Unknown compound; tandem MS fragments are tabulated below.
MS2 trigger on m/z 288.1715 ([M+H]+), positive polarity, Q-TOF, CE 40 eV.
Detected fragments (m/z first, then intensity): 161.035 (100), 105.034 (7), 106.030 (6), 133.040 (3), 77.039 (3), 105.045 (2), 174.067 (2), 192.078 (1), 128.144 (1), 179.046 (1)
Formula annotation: C16H21N3O2
SMILES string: CN(CC1CCCCC1)C(=O)c1cc(-c2ccco2)[nH]n1
